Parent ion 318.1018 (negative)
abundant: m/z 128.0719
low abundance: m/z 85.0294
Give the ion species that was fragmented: [M-H]-
Monoisotopic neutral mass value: 319.1088
Neutral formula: C16H18ClN3O2
Can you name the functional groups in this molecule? carboxylic acid; tertiary amine; benzene ring; pyrrolidine; pyrazole; aryl chloride
SMILES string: CC1(C(=O)O)CCN(Cc2c[nH]nc2-c2cccc(Cl)c2)C1
Molecule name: 1-{[3-(3-chlorophenyl)-1H-pyrazol-4-yl]methyl}-3-methylpyrrolidine-3-carboxylic acid
Which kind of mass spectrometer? Bruker timsTOF Pro 2
Energy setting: 60 eV
Collision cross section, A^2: 177.3
